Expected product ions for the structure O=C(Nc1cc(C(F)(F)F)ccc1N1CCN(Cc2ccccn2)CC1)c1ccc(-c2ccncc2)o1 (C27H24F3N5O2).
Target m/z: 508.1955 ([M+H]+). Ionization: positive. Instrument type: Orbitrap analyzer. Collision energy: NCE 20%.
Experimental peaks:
m/z	int (%)	Annotation
508.1946	100	C27H25F3N5O2+
228.0990	3	C12H13F3N+
172.0388	4	C10H6NO2+
161.1066	3	C10H13N2+
135.0910	16	C8H11N2+
